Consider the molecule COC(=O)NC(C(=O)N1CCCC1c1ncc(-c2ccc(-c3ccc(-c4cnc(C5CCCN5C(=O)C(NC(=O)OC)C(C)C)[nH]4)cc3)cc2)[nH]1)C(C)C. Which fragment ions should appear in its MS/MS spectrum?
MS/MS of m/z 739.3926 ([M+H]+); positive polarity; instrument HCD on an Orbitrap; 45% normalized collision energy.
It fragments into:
565.2943 (29), 533.2674 (8), 513.2614 (13, C29H33N6O3+), 408.2180 (14, C26H26N5+), 391.1919 (21, C26H23N4+), 356.1868 (19, C22H22N5+), 339.1608 (74, C22H19N4+), 287.1293 (43, C18H15N4+), 130.0860 (74, C6H12NO2+), 98.0598 (25, C5H8NO+), 87.0804 (8, C5H11O+), 70.0649 (100, C4H8N+)
